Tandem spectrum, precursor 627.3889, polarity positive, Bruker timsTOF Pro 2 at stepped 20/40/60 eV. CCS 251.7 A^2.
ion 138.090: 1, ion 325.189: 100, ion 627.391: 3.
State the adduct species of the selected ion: [2M+Na]+. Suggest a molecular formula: C18H26N2O2. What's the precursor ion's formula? C36H52N4NaO4+. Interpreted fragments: 325.189 C18H26N2NaO2+. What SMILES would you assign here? N(C(=O)N1CCC(C(C)O)C1)C1CCCCc2ccccc21.
